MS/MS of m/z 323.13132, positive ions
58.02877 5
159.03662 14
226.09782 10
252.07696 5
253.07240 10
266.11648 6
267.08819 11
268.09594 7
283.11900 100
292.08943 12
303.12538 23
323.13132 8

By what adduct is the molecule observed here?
[M+H]+
Chemical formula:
C15H16F2N4O2
Major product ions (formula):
303.12538 C15H16FN4O2+, 283.11900 C15H15N4O2+, 159.03662 C6H5F2N2O+
Precursor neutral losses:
FH (hydrogen fluoride) to 303.12538
In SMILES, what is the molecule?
CNC(=O)c1ccc(C)c(NC(=O)c2cn(C)nc2C(F)F)c1
Which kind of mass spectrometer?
Orbitrap ID-X
Collision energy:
merged NCE 15/20/60
